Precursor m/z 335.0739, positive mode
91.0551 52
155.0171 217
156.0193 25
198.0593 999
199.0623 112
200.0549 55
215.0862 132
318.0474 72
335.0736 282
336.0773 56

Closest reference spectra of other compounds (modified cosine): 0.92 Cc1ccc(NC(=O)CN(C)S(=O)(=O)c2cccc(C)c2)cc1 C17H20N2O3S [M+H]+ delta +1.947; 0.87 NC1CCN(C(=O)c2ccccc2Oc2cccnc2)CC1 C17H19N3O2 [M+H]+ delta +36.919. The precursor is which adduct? [M+H]+. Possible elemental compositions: C12H18N2O5S2 (+2.7 ppm), C15H14F4O2S (+4.7 ppm), C8H16ClFN4O7 (-7.6 ppm); 101 CHNOPSFCl formulas within 10 ppm. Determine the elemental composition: C12H18N2O5S2. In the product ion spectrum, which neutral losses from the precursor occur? H3N (ammonia) to 318.0474. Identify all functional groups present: amide; sulfone; sulfonamide; benzene ring. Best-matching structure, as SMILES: CC(C(N)=O)S(=O)(=O)Cc1cccc(S(=O)(=O)N(C)C)c1. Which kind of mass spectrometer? Bruker timsTOF Pro 2. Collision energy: 20 eV. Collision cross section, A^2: 164.4.
